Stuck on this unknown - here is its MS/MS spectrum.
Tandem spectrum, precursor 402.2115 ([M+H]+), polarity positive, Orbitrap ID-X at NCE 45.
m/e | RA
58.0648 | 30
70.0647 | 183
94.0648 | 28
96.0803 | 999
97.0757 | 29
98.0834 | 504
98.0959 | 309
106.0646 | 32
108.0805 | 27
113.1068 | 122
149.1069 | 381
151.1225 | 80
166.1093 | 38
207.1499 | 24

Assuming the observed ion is [M+H]+, M is 402.2115 - 1.0073 = 401.2042 Da.
Candidates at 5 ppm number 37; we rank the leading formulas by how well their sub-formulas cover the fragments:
C18H26F3N5O2 +0.9 ppm, 100%
C14H28N9O3P -2.6 ppm, 100%
C16H31N7OS2 +2.7 ppm, 100%
C15H28ClN9O2 -3.1 ppm, 100%
C15H27N7O6 +4.8 ppm, 100%
Tie-break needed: C18H26F3N5O2 = C15H27N7O6 on fragment coverage. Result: C18H26F3N5O2 (+0.9 ppm, RDBE 7).
Assigned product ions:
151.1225 C9H15N2+, loss of C9H12F3N3O2
149.1069 C9H13N2+, loss of C9H14F3N3O2
113.1068 C6H13N2+, loss of C12H14F3N3O2
106.0646 C7H8N+, loss of C11H19F3N4O2
98.0959 C6H12N+, loss of C12H15F3N4O2
98.0834 C5H10N2+, loss of C13H17F3N3O2
96.0803 C6H10N+, loss of C12H17F3N4O2
70.0647 C4H8N+, loss of C14H19F3N4O2
58.0648 C3H8N+, loss of C15H19F3N4O2
For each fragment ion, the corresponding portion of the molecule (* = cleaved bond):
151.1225 *CC#CCN1CCN(C)CC1
149.1069 *CC#CCN1CCN(C)CC1
113.1068 *CN1CCN(C)CC1
98.0959 *CN1CCC(*)CC1
The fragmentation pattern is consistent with CN1CCN(CC#CCOC2CCN(Cc3nnc(C(F)(F)F)o3)CC2)CC1, formula C18H26F3N5O2.
